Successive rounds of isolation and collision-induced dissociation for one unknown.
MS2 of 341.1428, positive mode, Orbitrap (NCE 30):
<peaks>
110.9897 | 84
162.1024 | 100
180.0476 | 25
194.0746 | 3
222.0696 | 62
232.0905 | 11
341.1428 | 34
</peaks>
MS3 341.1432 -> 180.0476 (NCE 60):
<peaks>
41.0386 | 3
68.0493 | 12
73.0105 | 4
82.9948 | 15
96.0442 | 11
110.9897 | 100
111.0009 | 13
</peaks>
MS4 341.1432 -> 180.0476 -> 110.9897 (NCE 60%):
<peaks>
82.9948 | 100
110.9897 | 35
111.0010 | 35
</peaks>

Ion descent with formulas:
C18H21N4OS+ -(C9H11N3)-> C9H10NOS+ -(C4H7N)-> C5H3OS+
Adduct: [M+H]+
Formula: C18H20N4OS
Smiles: CCCc1nc2cccnc2n1C1CCN(C(=O)c2ccsc2)C1
Name: 3-{2-PROPYL-3H-IMIDAZO[4,5-B]PYRIDIN-3-YL}-1-(THIOPHENE-3-CARBONYL)PYRROLIDINE
